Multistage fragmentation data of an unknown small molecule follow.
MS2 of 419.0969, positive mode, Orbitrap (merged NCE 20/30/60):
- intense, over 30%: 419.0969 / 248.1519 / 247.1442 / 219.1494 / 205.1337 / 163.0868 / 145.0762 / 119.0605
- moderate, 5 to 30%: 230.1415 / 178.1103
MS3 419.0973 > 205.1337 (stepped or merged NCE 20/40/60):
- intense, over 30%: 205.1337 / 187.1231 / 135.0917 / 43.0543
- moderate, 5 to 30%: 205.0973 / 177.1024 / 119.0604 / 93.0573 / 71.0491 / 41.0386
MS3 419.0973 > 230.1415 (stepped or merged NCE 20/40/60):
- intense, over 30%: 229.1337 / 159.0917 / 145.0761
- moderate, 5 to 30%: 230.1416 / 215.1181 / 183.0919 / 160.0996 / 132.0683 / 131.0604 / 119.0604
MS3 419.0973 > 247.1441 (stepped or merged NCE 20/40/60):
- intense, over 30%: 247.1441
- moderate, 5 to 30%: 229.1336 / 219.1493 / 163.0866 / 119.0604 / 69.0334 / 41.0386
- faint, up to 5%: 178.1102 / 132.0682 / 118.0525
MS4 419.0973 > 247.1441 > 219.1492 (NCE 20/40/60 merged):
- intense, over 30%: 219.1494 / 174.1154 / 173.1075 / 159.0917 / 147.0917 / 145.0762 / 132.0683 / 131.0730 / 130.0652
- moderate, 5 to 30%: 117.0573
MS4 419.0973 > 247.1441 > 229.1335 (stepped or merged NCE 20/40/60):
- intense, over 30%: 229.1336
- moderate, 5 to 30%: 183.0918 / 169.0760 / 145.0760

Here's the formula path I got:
C20H24BrN2O3+ -(C8H7BrO2)-> C12H17N2O+
C20H24BrN2O3+ -(C6H6BrO2)-> C14H18N2O+
C20H24BrN2O3+ -(C6H5BrO)-> C14H19N2O2+ -(CO)-> C13H19N2O+
C20H24BrN2O3+ -(C6H5BrO)-> C14H19N2O2+ -(H2O)-> C14H17N2O+
- By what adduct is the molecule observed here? [M+H]+
- MolecularFormula: C20H23BrN2O3
- Propose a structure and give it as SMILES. CC(C)(Oc1ccc(Br)cc1)C(=O)Nc1ccccc1N1CCOCC1
